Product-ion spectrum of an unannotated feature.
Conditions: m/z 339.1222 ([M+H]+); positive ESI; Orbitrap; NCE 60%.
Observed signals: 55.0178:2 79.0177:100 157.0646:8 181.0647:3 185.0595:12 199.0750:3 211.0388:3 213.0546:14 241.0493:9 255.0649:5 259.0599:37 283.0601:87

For [M+H]+ the neutral molecule weighs 339.1222 - 1.0073 = 338.1149.
Formula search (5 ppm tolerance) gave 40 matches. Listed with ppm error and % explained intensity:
C10H16F2N6O5 -0.3 ppm, 100%
C18H20F2O2S -0.8 ppm, 100%
C20H18O5 -1.5 ppm, 100%
C11H20FN4O5P -1.8 ppm, 97%
C12H20ClFN4O4 -2.3 ppm, 93%
Result: C20H18O5 (-1.5 ppm, RDBE 12). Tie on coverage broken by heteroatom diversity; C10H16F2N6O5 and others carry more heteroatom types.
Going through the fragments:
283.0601 C16H11O5+, loss of butene (C4H8)
255.0649 C15H11O4+, loss of C5H8O
241.0493 C14H9O4+, loss of C6H10O
213.0546 C13H9O3+, loss of C7H10O2
199.0750 C13H11O2+, loss of C7H8O3
185.0595 C12H9O2+, loss of C8H10O3
181.0647 C13H9O+, loss of C7H10O4
Solution: Lupiwighteone (C20H18O5), SMILES c1(-c2coc3c(CC=C(C)C)c(O)cc(O)c3c2=O)ccc(O)cc1.
